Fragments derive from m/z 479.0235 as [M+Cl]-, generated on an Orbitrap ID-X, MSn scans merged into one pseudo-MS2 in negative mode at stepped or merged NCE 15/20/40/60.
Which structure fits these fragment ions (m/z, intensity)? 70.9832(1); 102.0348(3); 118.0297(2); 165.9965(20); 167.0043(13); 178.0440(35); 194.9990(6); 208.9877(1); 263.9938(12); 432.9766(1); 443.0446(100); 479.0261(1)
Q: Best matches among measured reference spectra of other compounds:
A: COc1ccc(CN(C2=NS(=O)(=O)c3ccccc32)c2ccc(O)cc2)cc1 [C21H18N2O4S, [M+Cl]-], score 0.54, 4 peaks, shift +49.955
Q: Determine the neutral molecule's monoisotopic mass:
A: 444.0538
Q: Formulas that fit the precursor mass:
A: C17H15F3N4O3S2 (+0.7 ppm), C13H20F4O8S2 (+1.2 ppm), C14H20Cl2FN4O5P (+1.9 ppm), C14H13F5N4O5S (+3.2 ppm), C14H20Cl2F5N2O2P (-4.2 ppm); 199 CHNOPSFCl formulas within 5 ppm
Q: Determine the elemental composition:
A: C17H15F3N4O3S2
Q: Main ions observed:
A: 443.0446 C17H14F3N4O3S2-, 165.9965 C7H4NO2S-
Q: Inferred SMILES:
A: Cc1nnc2sc(C(=O)NCc3ccc(S(=O)(=O)C(F)(F)F)cc3)c(N)c2c1C
